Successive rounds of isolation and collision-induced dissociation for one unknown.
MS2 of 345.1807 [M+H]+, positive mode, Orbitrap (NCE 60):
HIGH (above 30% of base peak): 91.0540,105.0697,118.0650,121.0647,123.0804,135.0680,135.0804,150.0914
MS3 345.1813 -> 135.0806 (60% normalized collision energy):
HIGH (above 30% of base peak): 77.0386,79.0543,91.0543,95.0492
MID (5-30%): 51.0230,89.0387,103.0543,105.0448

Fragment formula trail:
C19H25N2O4+ -(C10H14N2O3)-> C9H11O+
- Empirical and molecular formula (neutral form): C19H24N2O4
- Putative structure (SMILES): COc1cccc(C(O)CNC(=O)NC(C)c2cccc(OC)c2)c1
